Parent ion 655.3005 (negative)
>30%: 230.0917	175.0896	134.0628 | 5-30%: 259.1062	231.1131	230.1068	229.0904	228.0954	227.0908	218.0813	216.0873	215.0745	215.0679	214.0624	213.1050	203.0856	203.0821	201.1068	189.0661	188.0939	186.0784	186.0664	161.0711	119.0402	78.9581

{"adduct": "[2M-H]-", "formula": "C17H20N4O3", "fragments": "203.0821 C11H11N2O2-, 189.0661 C10H9N2O2-, 186.0664 C10H8N3O-, 175.0896 C10H11N2O-, 161.0711 C9H9N2O-", "smiles": "CCc1onc(C)c1NC(=O)c1cc(C(C)C)nc2onc(C)c12", "instrument": "Bruker timsTOF Pro 2", "collision_energy": "60 eV", "ccs": "244.2"}
